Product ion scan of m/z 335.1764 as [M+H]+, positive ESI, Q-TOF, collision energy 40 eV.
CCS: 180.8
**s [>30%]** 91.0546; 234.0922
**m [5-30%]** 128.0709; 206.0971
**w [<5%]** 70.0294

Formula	C21H22N2O2
Smiles	CC1CN(C(=O)c2cn(Cc3ccccc3)c3ccccc23)CCO1
